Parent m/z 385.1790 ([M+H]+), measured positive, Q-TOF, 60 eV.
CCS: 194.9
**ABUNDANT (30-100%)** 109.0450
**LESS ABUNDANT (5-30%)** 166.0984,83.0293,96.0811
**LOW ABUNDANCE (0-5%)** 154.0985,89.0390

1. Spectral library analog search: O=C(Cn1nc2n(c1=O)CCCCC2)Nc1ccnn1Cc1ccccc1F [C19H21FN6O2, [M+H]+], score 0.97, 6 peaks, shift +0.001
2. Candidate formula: C19H21FN6O2
3. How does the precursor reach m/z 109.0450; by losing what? C12H16N6O2
4. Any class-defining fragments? 109.0450 = fluorobenzyl
5. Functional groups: amide; benzene ring; pyrazole; aryl fluoride
6. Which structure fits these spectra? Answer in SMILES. O=C(Cn1nc2n(c1=O)CCCCC2)Nc1ccnn1Cc1ccc(F)cc1
